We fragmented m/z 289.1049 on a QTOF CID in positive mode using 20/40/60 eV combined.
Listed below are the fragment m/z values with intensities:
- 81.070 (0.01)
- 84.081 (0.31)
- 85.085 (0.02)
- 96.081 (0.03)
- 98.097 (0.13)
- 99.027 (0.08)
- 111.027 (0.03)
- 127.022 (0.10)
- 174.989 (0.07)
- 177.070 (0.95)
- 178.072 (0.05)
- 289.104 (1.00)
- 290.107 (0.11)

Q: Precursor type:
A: [M+H]+
Q: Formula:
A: C12H20N2O2S2
Q: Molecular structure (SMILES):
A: Cc1cc(S(=O)(=O)NCC2CCCCN2)sc1C
